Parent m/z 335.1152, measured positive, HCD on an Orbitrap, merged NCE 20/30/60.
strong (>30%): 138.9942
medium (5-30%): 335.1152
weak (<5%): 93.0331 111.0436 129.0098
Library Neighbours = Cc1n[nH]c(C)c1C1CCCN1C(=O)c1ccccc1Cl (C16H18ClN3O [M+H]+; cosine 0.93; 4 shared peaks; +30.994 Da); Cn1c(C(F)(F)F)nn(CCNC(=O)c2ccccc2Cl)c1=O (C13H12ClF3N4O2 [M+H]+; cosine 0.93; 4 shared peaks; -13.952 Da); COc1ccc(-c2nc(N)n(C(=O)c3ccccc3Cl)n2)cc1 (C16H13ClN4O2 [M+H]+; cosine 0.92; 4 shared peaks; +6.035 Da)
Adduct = [M+H]+
Neutral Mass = 334.1084
Formula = C17H19ClN2O3
Precursor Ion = C17H20ClN2O3+
Rdbe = 9
Smiles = CC12CCC(C(=O)N(NC(=O)c3ccccc3Cl)C1=O)C2(C)C
